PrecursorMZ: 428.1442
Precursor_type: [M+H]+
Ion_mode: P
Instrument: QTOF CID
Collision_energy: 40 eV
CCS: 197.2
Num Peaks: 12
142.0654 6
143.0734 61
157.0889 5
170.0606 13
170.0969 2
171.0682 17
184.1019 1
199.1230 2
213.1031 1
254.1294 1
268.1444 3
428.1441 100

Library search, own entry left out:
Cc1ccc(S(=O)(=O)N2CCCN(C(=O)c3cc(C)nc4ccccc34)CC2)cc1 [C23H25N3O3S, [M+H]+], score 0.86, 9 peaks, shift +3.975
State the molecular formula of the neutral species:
C22H22FN3O3S
What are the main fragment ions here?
171.0682 C11H9NO+; 170.0606 C11H8NO+; 143.0734 C10H9N+; 142.0654 C10H8N+
Identify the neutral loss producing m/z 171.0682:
C11H14FN2O2S
Give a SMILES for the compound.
Cc1cc(C(=O)N2CCCN(S(=O)(=O)c3ccc(F)cc3)CC2)c2ccccc2n1
